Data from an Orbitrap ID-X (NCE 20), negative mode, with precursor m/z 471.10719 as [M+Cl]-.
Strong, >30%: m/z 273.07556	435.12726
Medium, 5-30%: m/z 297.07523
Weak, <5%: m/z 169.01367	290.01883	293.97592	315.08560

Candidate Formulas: C25H25ClN2OS (+0.4 ppm), C23H18F6N2 (+0.9 ppm), C21H24O10 (+1.9 ppm), C14H28Cl2F2N6OS (-2.9 ppm), C12H21ClF4N8O3 (+3.8 ppm); 124 CHNOPSFCl formulas within 5 ppm
Formula: C21H24O10
Class: Flavonoids / Flavonoid glycosides
Groups: ketone, phenol, alcohol, glycoside, benzene ring
Smiles: O=C(CCc1ccc(O)cc1)c1c(O)cc(OC2OC(CO)C(O)C(O)C2O)cc1O
Name: Trilobatin
Reported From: Lithocarpus polystachyus, Lithocarpus litseifolius, Lithocarpus pachyphyllus, Balanophora tobiracola and 1 more
